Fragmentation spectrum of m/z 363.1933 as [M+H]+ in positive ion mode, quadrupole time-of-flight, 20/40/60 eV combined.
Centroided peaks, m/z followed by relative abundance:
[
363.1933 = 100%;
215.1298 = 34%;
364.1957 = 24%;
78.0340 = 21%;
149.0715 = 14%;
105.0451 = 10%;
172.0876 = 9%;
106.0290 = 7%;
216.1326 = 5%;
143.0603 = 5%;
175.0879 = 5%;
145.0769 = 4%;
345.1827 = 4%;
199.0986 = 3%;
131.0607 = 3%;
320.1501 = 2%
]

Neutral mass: 362.1855
Proposed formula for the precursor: C20H23N6O+
Main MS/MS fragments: 215.1298 C12H15N4+; 175.0879 C10H11N2O+; 172.0876 C10H10N3+; 149.0715 C8H9N2O+; 143.0603 C9H7N2+; 106.0290 C6H4NO+; 105.0451 C6H5N2+; 78.0340 C5H4N+
What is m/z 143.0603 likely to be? C9H7N2+
Product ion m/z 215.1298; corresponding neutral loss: C8H8N2O
Neutral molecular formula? C20H22N6O
Sum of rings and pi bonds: 13
Anyone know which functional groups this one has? amide, benzene ring, pyridine, piperazine, pyrimidine
2D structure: C1CN(c2nc(N(C)C)c3ccccc3n2)CCN1C(=O)c1ccccn1
Library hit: N,N-dimethyl-2-[4-(pyridine-2-carbonyl)piperazin-1-yl]quinazolin-4-amine
